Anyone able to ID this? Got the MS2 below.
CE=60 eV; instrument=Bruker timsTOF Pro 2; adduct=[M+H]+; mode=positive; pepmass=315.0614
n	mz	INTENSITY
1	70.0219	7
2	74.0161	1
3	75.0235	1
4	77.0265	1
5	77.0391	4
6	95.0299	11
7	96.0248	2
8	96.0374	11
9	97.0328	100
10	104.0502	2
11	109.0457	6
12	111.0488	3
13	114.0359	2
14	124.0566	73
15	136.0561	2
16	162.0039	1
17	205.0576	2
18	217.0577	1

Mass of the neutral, [M+H]+ basis: 315.0614 - 1.0073 = 314.0541 Da
10 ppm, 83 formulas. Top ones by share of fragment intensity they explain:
C11H6F4N6O +0.6 ppm, 100%
C13H12F2N2O3S +1.4 ppm, 100%
C12H11FN2O7 -2.9 ppm, 100%
C9H11FN8S2 +2.9 ppm, 100%
C8H7F5N6O2 -3.0 ppm, 100%
The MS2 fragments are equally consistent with C13H12F2N2O3S and with C11H6F4N6O; C13H12F2N2O3S is the formula (+1.4 ppm, RDBE 8).
How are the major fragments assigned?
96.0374 C6H5F+, loss of C7H8FN2O3S
77.0391 C6H5+, loss of C7H8F2N2O3S; phenyl
Fragment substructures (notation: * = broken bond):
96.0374 *c1cccc(F)c1
77.0391 *c1cccc(*)c1
We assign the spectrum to 5-fluoro-N-(3-fluorophenyl)-N-(2-hydroxyethyl)pyridine-3-sulfonamide, formula C13H12F2N2O3S, SMILES O=S(=O)(c1cncc(F)c1)N(CCO)c1cccc(F)c1.
